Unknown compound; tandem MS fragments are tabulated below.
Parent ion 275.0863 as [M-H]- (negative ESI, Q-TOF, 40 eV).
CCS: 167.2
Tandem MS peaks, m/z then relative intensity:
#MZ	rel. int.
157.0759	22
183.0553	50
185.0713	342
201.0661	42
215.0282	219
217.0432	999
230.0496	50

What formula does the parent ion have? C14H15N2O2S-. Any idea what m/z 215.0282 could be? C11H7N2OS-. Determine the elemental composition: C14H16N2O2S. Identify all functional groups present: alcohol; thioether; benzene ring; pyrimidine. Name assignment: 2-[(3-hydroxypropyl)sulfanyl]-5-methyl-6-phenyl-1,4-dihydropyrimidin-4-one. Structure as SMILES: c1(C)c(-c2ccccc2)[nH]c(SCCCO)nc1=O.
